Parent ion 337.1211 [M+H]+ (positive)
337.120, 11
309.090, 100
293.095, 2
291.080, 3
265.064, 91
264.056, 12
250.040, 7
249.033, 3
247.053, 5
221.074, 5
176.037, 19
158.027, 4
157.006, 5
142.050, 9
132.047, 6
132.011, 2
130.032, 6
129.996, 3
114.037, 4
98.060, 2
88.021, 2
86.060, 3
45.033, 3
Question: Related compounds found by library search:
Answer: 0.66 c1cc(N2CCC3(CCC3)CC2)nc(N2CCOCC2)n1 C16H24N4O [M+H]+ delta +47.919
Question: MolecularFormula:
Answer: C16H20N2O4S
Question: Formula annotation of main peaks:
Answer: 309.090 C14H17N2O4S+; 265.064 C12H13N2O3S+; 264.056 C12H12N2O3S+; 247.053 C12H11N2O2S+; 221.074 C11H13N2OS+
Question: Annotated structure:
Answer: CCOC(=O)c1sc(=Nc2ccc(OC)cc2)n(CCO)c1C
Question: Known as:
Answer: ethyl 3-(2-hydroxyethyl)-2-[(4-methoxyphenyl)imino]-4-methyl-2,3-dihydro-1,3-thiazole-5-carboxylate
Question: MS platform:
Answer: Orbitrap ID-X
Question: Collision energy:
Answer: NCE 45%
